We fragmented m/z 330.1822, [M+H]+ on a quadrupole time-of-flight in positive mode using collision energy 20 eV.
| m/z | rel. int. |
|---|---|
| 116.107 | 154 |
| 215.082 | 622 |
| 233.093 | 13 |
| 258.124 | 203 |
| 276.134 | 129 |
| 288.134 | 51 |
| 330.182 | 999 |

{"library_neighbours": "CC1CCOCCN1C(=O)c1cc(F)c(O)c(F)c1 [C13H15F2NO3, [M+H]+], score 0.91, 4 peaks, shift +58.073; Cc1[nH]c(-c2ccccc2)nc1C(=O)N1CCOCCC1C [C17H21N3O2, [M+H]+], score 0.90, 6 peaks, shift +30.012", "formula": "C18H23N3O3", "fragments": "288.134 C15H18N3O3+, 276.134 C14H18N3O3+, 258.124 C14H16N3O2+, 215.082 C12H11N2O2+, 116.107 C6H14NO+", "smiles": "CCc1ccccc1-n1cc(O)c(C(=O)N2CCOCCC2C)n1"}
